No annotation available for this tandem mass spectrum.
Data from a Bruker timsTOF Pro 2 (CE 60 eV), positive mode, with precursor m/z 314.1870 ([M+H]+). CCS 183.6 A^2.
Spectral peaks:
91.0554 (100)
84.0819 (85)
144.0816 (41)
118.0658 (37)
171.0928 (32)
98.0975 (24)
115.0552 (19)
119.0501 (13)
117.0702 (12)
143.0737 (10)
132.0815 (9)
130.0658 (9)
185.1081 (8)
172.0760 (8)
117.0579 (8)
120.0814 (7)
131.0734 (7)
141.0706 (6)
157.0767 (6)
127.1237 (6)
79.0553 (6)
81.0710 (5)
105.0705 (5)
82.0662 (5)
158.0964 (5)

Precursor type [M+H]+; M(neutral) = 314.1870 - 1.0073 = 313.1797 Da.
Of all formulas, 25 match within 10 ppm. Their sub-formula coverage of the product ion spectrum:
C18H23N3O2 +2.2 ppm, 100%
C8H21F2N9O2 +3.5 ppm, 85%
C11H20FN9O +7.1 ppm, 89%
C13H21F2N7 -9.3 ppm, 86%
Fragments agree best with C18H23N3O2, which has 9 rings plus double bonds and a +2.2 ppm error.
Assigned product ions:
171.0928 C11H11N2+, loss of C7H13NO2
144.0816 C10H10N+, loss of C8H14N2O2
143.0737 C10H9N+, loss of C8H15N2O2
132.0815 C9H10N+, loss of C9H14N2O2
130.0658 C9H8N+, loss of C9H16N2O2
118.0658 C8H8N+, loss of C10H16N2O2
98.0975 C6H12N+, loss of C12H12N2O2
91.0554 C7H7+, loss of C11H17N3O2
84.0819 C5H10N+, loss of C13H14N2O2
Parts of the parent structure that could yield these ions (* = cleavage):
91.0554 *c1ccc(C)cc1
Structure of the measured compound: 4-{[3-(4-methylphenyl)-1,2-oxazol-5-yl]methyl}-3-(propan-2-yl)piperazin-2-one, C18H23N3O2, Cc1ccc(-c2cc(CN3CCNC(=O)C3C(C)C)on2)cc1.
